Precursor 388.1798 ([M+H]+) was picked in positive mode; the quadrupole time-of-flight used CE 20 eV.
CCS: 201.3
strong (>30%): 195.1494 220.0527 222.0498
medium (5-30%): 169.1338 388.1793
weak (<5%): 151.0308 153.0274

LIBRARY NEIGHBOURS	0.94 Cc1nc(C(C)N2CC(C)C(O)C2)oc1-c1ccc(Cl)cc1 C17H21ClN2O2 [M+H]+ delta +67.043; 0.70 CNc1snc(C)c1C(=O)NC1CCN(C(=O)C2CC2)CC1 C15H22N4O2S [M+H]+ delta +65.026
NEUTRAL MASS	387.1714
FORMULA	C21H26ClN3O2
FRAGMENTS	220.0527 C12H11ClNO+, 195.1494 C11H19N2O+, 169.1338 C9H17N2O+
NAME	N-(1-{1-[5-(4-chlorophenyl)-4-methyl-1,3-oxazol-2-yl]ethyl}piperidin-4-yl)cyclopropanecarboxamide
SMILES	Cc1nc(C(C)N2CCC(NC(=O)C3CC3)CC2)oc1-c1ccc(Cl)cc1
